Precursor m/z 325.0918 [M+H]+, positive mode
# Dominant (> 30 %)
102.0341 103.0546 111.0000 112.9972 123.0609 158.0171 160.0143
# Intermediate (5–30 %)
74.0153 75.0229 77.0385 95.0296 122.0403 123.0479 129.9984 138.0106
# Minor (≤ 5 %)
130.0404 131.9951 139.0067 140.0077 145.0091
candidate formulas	C16H15ClF2N2O (+1.3 ppm), C10H17ClN4O6 (+2.7 ppm), C16H20O3S2 (-2.7 ppm), C11H18ClFN4O2S (+6.9 ppm), C12H21Cl2F3O2 (-7.9 ppm); 74 CHNOPSFCl formulas within 10 ppm
formula	C16H15ClF2N2O
fragments	158.0171 C7H6ClFN+, 123.0609 C8H8F+, 111.0000 C6H4Cl+, 103.0546 C8H7+, 102.0341 C7H4N+
rdbe	9
smiles	O=C(CNc1ccc(Cl)cc1F)NCCc1ccc(F)cc1
instrument	Bruker timsTOF Pro 2
collision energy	60 eV
ccs	172.6
